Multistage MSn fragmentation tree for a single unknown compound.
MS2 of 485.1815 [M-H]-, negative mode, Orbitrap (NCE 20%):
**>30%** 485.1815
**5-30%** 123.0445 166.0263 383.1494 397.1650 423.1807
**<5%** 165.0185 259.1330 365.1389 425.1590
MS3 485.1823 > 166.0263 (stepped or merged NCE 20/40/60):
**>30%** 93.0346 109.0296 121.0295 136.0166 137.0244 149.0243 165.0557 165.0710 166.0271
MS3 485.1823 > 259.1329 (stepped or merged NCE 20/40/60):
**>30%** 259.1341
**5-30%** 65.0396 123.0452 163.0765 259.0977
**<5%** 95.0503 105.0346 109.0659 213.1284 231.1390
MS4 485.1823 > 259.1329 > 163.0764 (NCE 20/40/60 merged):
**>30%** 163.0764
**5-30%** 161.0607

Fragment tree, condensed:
C26H29O9- -(C18H23O5)-> C8H6O4-
C26H29O9- -(C10H10O6)-> C16H19O3- -(C6H8O)-> C10H11O2-
1. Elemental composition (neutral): C26H30O9
2. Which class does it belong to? Lipids and lipid-like molecules / Steroids and steroid derivatives
3. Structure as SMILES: C123COC(=O)CC1OC(C)(C)C2C(=O)C(O)C1(C)C3CCC2(C)C(c3ccoc3)OC(=O)C3OC321
4. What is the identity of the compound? Rutaevin
